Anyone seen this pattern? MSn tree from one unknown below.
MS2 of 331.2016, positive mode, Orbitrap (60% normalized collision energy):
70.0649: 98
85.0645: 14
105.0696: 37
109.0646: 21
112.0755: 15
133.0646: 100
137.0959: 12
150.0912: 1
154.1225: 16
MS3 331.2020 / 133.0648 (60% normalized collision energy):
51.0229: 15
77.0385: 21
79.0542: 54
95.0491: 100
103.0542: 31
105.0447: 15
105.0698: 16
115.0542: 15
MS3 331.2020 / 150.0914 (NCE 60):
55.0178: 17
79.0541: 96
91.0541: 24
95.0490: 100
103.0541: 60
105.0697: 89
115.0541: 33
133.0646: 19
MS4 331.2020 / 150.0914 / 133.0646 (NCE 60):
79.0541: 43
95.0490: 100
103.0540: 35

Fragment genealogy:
C19H27N2O3+, minus C10H18N2O2 gives C9H9O+
C19H27N2O3+, minus C10H15NO2 gives C9H12NO+, minus H3N gives C9H9O+
ADDUCT	[M+H]+
FORMULA	C19H26N2O3
SMILES	CC1(C)C2OCCCC2C1(N)C(=O)NC1c2ccccc2CC1O
